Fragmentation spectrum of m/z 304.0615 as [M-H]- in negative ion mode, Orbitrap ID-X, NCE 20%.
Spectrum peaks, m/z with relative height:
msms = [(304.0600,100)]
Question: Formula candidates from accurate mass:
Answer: C18H11NO4 (-0.1 ppm), C16H13F2NOS (+0.6 ppm), C10H13ClFN5O3 (-1.0 ppm); 33 CHNOPSFCl formulas within 5 ppm
Question: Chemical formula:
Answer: C18H11NO4
Question: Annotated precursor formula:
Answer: C18H10NO4-
